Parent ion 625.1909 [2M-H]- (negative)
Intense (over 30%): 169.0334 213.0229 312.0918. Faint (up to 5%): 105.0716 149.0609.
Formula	C14H19NO5S
Fragments	312.0918 C14H18NO5S-, 213.0229 C9H9O4S-, 169.0334 C8H9O2S-, 149.0609 C9H9O2-, 105.0716 C8H9-
Smiles	CCC1(O)CN(S(=O)(=O)c2cc(C(=O)O)c(C)cc2C)C1
Instrument	Bruker timsTOF Pro 2
Collision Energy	20/40/60 eV combined
Ccs	232.5
